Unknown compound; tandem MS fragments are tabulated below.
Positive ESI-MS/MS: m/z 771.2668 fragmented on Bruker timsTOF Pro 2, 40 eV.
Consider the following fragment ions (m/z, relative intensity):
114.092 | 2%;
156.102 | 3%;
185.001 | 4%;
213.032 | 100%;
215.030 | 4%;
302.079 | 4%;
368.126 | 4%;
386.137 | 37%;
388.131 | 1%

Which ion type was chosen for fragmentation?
[2M+H]+
Molecular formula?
C18H24ClNO6
Elucidated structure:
CCOc1c(Cl)cc(C(=O)N(CCC(=O)O)C2CCOCC2)cc1OC
